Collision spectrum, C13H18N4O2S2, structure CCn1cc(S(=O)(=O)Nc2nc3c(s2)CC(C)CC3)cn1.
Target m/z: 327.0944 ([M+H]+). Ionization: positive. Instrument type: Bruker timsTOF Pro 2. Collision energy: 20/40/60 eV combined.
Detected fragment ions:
[84.004, 2%]
[99.014, 9%]
[126.025, 100%]
[159.023, 2%]
[167.064, 4%]
[168.072, 70%]
[327.095, 82%]
